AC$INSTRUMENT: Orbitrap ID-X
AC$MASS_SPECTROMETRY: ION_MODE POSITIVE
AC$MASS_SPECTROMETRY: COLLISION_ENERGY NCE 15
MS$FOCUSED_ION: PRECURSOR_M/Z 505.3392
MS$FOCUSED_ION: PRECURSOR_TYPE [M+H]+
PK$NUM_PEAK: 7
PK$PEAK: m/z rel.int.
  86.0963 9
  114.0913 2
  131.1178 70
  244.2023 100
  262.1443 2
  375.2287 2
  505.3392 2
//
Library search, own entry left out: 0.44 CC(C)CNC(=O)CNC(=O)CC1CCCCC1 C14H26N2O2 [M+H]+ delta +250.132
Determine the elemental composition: C27H44N4O5
Precursor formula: C27H45N4O5+
Which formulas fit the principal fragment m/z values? 244.2023 C12H26N3O2+; 131.1178 C6H15N2O+; 86.0963 C5H12N+
Mass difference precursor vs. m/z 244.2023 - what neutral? C15H19NO3
Best-matching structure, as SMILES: CCCCCC(=O)NC(Cc1ccc(O)cc1)C(=O)NC(C(=O)NCCCCCC(N)=O)C(C)CC
Compound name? dihexa
